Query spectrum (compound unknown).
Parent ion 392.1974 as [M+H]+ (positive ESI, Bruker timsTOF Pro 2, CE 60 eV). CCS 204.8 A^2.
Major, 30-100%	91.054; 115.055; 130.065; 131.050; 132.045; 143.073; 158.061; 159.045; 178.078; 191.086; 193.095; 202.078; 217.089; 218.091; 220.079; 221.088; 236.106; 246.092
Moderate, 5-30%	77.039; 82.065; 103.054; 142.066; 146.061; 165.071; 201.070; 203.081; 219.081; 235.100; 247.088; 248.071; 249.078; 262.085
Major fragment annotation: 132.045 C8H6NO+, 131.050 C9H7O+, 115.055 C9H7+. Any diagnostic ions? 91.054 = benzyl/tropylium. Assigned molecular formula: C23H25N3O3. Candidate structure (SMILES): NC(=O)C1CCN(Cc2cccc(NC(=O)C3=Cc4ccccc4OC3)c2)CC1.
